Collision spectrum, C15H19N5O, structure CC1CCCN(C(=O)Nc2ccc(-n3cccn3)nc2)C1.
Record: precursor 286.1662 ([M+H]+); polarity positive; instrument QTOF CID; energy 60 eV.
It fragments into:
strong (>30%): 91.0295 117.0578 119.0243 133.0404 158.0482
medium (5-30%): 76.0185 78.0344 89.0392 90.0465 103.0421 104.0500 105.0451 116.0502 130.0533 131.0606 160.0516 187.0621
weak (<5%): 77.0390 129.0455 137.0352
